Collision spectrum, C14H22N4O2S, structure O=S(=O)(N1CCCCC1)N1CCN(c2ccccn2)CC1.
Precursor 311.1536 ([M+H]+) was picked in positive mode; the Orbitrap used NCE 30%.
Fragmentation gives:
94.0650 3
95.0602 20 C5H7N2+
107.0602 5 C6H7N2+
119.0602 6 C7H7N2+
131.0602 2 C8H7N2+
133.0758 3 C8H9N2+
135.0915 2 C8H11N2+
162.1024 75 C9H12N3+
226.0643 100 C9H12N3O2S+
311.1534 46 C14H23N4O2S+
